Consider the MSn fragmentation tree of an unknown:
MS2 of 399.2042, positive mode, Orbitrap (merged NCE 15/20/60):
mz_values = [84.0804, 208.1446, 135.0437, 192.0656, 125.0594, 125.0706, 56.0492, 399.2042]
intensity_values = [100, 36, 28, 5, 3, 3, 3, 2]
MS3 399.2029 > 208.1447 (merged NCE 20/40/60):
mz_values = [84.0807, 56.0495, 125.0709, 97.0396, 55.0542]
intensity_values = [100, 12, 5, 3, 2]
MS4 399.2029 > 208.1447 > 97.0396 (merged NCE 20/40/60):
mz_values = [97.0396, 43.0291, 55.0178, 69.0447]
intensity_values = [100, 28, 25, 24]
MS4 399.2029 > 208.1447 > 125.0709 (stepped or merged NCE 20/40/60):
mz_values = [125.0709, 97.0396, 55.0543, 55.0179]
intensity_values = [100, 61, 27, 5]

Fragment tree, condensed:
C21H27N4O4+ -(C10H9NO3)-> C11H18N3O+ -(C7H13N)-> C4H5N2O+
C21H27N4O4+ -(C10H9NO3)-> C11H18N3O+ -(C5H9N)-> C6H9N2O+
1. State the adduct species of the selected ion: [M+H]+
2. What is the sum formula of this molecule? C21H26N4O4
3. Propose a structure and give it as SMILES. c1ccc(OC)cc1C(=O)NCC(=O)N1CCCCC1c1nnc(C2CCC2)o1
